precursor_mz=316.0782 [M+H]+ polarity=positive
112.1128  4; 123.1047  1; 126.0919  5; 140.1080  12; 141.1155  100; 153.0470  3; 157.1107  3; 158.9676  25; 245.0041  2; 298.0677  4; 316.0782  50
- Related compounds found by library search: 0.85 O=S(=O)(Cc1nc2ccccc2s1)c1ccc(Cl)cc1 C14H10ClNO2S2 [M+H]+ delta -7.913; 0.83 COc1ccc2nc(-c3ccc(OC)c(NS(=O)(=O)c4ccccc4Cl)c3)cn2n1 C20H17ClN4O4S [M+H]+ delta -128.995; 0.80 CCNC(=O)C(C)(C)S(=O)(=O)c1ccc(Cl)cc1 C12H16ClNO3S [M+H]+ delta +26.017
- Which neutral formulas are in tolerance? C17H11F2NO3 (+0.7 ppm), C11H17Cl2F2N3O (-2.4 ppm), C14H18ClNO3S (+4.2 ppm), C7H12F3N7O2S (-5.1 ppm), C15H11ClFN5 (+7.1 ppm); 60 CHNOPSFCl formulas within 10 ppm
- Suggest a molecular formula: C14H18ClNO3S
- What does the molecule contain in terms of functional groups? amide; sulfone; benzene ring; aryl chloride
- Canonical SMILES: C=C(C)CNC(=O)C(C)(C)S(=O)(=O)c1ccc(Cl)cc1
- Proper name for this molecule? 2-(4-chlorobenzenesulfonyl)-2-methyl-N-(2-methylprop-2-en-1-yl)propanamide
- Which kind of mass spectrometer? Bruker timsTOF Pro 2
- Collision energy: 20 eV
